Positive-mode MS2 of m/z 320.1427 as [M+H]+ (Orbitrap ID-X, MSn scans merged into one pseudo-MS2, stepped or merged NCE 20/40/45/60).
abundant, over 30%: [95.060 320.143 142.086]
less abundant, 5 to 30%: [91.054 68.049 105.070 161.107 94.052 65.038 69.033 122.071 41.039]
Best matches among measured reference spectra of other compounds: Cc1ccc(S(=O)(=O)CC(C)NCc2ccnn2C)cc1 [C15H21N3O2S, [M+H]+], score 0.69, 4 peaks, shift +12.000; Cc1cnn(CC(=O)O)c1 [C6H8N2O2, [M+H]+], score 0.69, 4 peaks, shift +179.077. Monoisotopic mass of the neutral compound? 319.1354. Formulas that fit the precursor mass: C16H21N3O2S (-0.1 ppm), C16H18F5N (-1.6 ppm), C12H24ClF2NO4 (-2.4 ppm); 22 CHNOPSFCl formulas within 5 ppm. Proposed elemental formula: C16H21N3O2S. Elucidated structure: CC(C)(C)c1ccc(S(=O)(=O)N2CCc3nc[nH]c3C2)cc1.
